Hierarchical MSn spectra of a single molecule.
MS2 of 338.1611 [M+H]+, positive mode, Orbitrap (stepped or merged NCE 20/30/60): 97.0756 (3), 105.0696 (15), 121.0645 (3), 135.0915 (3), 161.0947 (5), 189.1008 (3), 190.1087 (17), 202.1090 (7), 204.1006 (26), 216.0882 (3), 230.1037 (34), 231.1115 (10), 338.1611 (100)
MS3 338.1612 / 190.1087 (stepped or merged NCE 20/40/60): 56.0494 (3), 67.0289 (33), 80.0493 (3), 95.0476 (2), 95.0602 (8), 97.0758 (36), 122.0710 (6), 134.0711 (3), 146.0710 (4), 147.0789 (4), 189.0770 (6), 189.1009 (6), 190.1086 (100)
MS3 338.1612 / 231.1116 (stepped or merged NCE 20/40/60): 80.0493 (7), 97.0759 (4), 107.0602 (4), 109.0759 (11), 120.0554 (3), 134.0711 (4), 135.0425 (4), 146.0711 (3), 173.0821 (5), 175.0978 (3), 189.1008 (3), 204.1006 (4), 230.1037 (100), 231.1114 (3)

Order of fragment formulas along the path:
C18H20N5O2+, minus C9H8O2 gives C9H12N5+
FORMULA: C18H19N5O2
SMILES: Cc1cc(C)n(-c2cc(NC(=O)COc3ccccc3C)ncn2)n1
